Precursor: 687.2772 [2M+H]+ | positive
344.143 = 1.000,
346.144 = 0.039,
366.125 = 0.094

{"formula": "C18H21N3O2S", "fragments": "344.143 C18H22N3O2S+", "instrument": "Bruker timsTOF Pro 2", "collision_energy": "20 eV", "ccs": "254.6"}
